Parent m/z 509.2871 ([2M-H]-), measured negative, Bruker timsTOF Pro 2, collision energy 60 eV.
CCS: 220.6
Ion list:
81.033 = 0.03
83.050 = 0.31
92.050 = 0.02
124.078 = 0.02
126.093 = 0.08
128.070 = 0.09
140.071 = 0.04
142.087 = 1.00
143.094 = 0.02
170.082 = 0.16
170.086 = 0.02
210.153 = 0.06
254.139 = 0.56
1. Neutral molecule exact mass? 255.1471
2. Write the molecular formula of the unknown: C13H21NO4
3. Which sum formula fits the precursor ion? C26H41N2O8-
4. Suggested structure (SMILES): O=C(O)CC1CCN(C(=O)C2(O)CCCC2)CC1
